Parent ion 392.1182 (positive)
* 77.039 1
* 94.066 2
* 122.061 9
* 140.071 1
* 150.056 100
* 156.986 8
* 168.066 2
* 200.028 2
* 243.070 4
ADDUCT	[M+H]+
CANDIDATE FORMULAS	C10H22ClN5O9 (+0.8 ppm), C12H18F5N5O2S (+2.0 ppm), C19H19ClFN3O3 (+2.6 ppm), C17H23F2NO3S2 (+5.6 ppm), C13H24Cl2FN3O5 (+8.2 ppm); 141 CHNOPSFCl formulas within 10 ppm
FORMULA	C19H19ClFN3O3
FRAGMENTS	243.070 C11H13ClFN2O+, 156.986 C7H3ClFO+
GROUPS	amide, benzene ring, pyridine, piperazine, aryl fluoride, aryl chloride
SMILES	CCc1c[nH]c(=O)c(C(=O)N2CCN(C(=O)c3c(F)cccc3Cl)CC2)c1
INSTRUMENT	Bruker timsTOF Pro 2
COLLISION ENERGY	40 eV
CCS	189.5
